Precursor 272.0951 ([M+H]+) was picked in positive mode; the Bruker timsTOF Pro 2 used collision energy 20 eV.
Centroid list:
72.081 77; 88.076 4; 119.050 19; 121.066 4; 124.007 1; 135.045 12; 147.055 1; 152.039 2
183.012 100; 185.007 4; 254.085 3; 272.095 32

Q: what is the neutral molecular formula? C12H17NO4S
Functional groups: alcohol, sulfonamide, benzene ring
Proposed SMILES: CCN(CCO)S(=O)(=O)c1ccc2c(c1)CCO2
